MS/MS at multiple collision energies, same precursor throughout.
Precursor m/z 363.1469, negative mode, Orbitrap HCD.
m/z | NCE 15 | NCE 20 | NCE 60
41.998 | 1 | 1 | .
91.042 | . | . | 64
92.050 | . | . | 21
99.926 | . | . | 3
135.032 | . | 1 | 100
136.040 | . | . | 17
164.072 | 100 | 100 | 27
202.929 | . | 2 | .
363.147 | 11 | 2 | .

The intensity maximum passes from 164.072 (C9H10NO2-) at low energy to 135.032 (C7H5NO2-) at high energy.
Adduct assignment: [M-H]-. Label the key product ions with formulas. 164.072 C9H10NO2-; 136.040 C7H6NO2-; 135.032 C7H5NO2-; 92.050 C6H6N-; 91.042 C6H5N-. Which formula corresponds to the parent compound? C20H20N4O3. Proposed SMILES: CCOC(=O)c1ccc(NC(=O)NCc2ccc(-n3cccn3)cc2)cc1.
